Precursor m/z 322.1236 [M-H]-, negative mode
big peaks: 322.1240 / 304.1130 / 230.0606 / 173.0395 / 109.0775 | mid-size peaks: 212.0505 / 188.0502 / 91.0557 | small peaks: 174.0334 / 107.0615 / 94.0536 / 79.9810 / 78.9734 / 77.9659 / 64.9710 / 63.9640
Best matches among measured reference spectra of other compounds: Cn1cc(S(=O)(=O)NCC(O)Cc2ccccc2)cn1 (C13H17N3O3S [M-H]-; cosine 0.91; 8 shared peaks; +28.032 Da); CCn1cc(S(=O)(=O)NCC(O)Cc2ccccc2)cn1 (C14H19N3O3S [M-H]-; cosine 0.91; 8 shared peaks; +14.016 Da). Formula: C15H21N3O3S. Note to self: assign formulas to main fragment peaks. 304.1130 C15H18N3O2S-, 230.0606 C8H12N3O3S-, 212.0505 C8H10N3O2S-, 109.0775 C6H9N2-, 91.0557 C7H7-. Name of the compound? N-(2-hydroxy-3-phenylpropyl)-1,3,5-trimethyl-1H-pyrazole-4-sulfonamide. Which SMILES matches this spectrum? Cc1nn(C)c(C)c1S(=O)(=O)NCC(O)Cc1ccccc1. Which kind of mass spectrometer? Bruker timsTOF Pro 2. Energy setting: stepped 20/40/60 eV. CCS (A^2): 177.0.
